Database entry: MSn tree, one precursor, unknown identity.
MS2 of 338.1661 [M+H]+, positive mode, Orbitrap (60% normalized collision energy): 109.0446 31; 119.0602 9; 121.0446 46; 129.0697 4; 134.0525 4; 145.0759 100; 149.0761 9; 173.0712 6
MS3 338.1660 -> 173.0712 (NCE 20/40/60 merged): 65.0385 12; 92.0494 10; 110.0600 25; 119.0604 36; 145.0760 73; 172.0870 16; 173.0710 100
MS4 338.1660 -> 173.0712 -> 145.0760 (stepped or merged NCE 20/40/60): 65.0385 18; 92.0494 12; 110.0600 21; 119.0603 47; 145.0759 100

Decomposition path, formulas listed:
C20H21FN3O+ -(C10H12FN)-> C10H9N2O+ -(CO)-> C9H9N2+
1. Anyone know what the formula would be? C20H20FN3O
2. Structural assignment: Cc1cccn2c(CC(=O)NCC3(c4ccc(F)cc4)CC3)cnc12
